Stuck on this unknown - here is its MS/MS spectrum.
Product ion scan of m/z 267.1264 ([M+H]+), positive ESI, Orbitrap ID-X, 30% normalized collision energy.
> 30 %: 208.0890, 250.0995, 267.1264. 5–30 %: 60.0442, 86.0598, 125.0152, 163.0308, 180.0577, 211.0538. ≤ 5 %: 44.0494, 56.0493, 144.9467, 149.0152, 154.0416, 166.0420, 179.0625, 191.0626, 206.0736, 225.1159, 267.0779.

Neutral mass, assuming [M+H]+: 267.1264 - 1.0073 = 266.1191 Da.
Accurate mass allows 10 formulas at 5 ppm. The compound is C14H19ClN2O (+2.0 ppm, 6 rings plus double bonds).
Fragment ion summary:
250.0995 C14H17ClNO+, loss of ammonia (H3N)
208.0890 C12H15ClN+, loss of C2H5NO
180.0577 C10H11ClN+, loss of C4H9NO
125.0152 C7H6Cl+, loss of C7H14N2O; chlorobenzyl
86.0598 C4H8NO+, loss of C10H12ClN
Here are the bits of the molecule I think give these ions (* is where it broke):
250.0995 *CCC(CC(*)Cc1ccc(Cl)cc1)NC(C)=O
208.0890 *C1CCNC(Cc2ccc(Cl)cc2)C1
125.0152 *Cc1ccc(Cl)cc1
It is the C14H19ClN2O compound drawn as C(c1ccc(Cl)cc1)C1CC(NC(C)=O)CCN1.
Similar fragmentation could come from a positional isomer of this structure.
